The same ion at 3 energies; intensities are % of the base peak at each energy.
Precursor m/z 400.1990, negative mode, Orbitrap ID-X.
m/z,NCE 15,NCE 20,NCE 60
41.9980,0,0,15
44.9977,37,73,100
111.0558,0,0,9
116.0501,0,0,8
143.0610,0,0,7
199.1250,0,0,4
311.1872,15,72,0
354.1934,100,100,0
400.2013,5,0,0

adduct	[M+HCOO]-
formula	C19H25N5O2
smiles	CC(C)(C)c1nn(-c2ccccc2)cc1C(=O)NC1CCN(C(N)=O)C1
